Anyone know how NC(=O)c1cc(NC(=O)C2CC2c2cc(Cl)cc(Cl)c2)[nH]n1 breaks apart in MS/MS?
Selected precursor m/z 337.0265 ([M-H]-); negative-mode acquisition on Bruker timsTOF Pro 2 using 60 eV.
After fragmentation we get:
82.042 18
108.021 100
120.019 3
121.029 2
125.048 3
134.036 8
151.025 3
CCS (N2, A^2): 183.2
